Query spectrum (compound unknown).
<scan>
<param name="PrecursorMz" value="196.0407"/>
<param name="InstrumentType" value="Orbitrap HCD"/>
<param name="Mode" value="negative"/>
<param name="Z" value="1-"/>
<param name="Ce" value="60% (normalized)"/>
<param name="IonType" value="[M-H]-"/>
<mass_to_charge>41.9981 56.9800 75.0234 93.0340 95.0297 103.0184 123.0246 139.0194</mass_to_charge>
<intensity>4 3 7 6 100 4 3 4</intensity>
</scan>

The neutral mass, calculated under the [M-H]- assumption, is 196.0407 + 1.0073 = 197.0480 Da.
Considering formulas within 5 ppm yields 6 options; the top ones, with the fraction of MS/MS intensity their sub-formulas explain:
C4H9ClFN5O +0.1 ppm, 21%
C7H10F3NS -3.2 ppm, 79%
C9H8FNO3 -4.3 ppm, 98%
Second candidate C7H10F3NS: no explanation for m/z 103.0184. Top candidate C9H8FNO3: C7H3O-.
Going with C9H8FNO3 here - most fragments fit it, -4.3 ppm off, RDBE 6.
Breaking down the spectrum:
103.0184 C7H3O-, loss of C2H4FNO2
95.0297 C6H4F-, loss of C3H3NO3
75.0234 C6H3-, loss of C3H4FNO3
41.9981 CNO-, loss of C8H7FO2; cyanate
Identity: p-Fluorohippuric acid, C9H8FNO3, structure O=C(O)CNC(=O)c1ccc(F)cc1.
